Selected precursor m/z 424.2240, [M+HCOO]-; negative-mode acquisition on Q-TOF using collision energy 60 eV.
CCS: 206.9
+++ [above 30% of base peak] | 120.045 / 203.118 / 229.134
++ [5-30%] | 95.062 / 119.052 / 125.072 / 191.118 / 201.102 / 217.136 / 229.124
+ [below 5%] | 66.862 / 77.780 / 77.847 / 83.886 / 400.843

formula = C23H29N3O2
fragments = 229.134 C14H17N2O-, 217.136 C13H17N2O-, 203.118 C12H15N2O-, 191.118 C11H15N2O-, 120.045 C7H6NO-
name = N-(1-{1-[(1-phenylethyl)carbamoyl]ethyl}piperidin-4-yl)benzamide
smiles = CC(NC(=O)C(C)N1CCC(NC(=O)c2ccccc2)CC1)c1ccccc1
